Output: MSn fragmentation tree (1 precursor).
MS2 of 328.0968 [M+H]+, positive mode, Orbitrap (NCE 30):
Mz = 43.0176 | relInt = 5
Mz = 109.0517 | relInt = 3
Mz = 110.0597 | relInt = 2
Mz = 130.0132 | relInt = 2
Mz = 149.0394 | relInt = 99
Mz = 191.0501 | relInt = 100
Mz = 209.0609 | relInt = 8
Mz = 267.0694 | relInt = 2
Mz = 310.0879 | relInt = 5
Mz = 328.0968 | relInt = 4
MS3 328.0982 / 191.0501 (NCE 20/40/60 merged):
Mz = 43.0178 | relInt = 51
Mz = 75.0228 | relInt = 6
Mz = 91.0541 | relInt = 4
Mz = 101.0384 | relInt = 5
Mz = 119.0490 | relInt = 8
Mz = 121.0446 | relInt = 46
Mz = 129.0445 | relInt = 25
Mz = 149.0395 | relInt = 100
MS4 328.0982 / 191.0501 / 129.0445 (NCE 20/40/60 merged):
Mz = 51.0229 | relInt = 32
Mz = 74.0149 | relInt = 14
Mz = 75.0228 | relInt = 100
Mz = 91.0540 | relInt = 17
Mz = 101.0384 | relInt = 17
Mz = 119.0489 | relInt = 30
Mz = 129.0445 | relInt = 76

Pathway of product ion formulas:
C18H15FNO4+, minus C7H7NO2 gives C11H8FO2+
1. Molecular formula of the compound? C18H14FNO4
2. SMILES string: CC(=O)C1=C(O)C(=O)N(c2ccc(O)cc2)C1c1cccc(F)c1
3. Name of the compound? 4-acetyl-5-(3-fluorophenyl)-3-hydroxy-1-(4-hydroxyphenyl)-1,5-dihydro-2H-pyrrol-2-one
